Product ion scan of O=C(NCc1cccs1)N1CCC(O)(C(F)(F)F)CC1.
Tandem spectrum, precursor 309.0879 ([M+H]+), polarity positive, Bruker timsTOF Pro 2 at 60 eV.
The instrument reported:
97.011 , 100
115.036 , 45
95.030 , 16
77.020 , 16
135.042 , 7
85.045 , 7
125.021 , 7
103.036 , 6
